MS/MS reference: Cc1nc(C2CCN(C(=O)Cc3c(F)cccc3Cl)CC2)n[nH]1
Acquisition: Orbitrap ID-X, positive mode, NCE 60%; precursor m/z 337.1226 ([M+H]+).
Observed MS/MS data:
56.049 2 C3H6N+
82.065 12 C5H8N+
84.055 8 C3H6N3+
110.071 9 C5H8N3+
122.071 5 C6H8N3+
124.087 13 C6H10N3+
138.103 5 C7H12N3+
143.006 100 C7H5ClF+
150.103 30 C8H12N3+
165.113 77 C8H13N4+
167.129 76 C8H15N4+
